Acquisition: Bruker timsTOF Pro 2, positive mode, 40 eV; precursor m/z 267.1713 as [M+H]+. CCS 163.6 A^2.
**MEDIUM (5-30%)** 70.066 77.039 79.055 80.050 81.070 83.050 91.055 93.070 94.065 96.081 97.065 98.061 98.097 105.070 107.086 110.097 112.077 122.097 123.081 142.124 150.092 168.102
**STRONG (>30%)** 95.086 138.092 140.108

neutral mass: 266.1630
precursor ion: C14H23N2O3+
fragments: 168.102 C9H14NO2+, 140.108 C8H14NO+, 138.092 C8H12NO+, 95.086 C7H11+, 91.055 C7H7+
formula: C14H22N2O3
rdbe: 5
groups: urea, pyrrolidine
smiles: O=C(NC1C2COCC21)N1CCC(C2CCOC2)C1
